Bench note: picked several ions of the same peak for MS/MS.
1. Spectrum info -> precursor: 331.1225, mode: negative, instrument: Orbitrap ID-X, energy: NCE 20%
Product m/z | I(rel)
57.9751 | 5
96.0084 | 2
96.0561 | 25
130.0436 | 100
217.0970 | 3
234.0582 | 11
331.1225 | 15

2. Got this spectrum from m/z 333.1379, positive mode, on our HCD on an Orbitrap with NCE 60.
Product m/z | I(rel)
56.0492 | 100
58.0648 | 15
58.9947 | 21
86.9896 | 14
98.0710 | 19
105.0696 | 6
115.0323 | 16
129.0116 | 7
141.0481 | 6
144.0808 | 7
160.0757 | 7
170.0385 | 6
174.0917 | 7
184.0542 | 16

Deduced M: 332.1298 from 331.1225 as [M-H]-, 332.1306 from 333.1379 as [M+H]+.
Formula	C16H20N4O2S
Fragments	from the [M-H]- precursor, 96.0561 C4H6N3-, 57.9751 CNS-
Smiles	CC(C)=NNC1=NC(=O)C(CC(=O)Nc2cc(C)cc(C)c2)S1
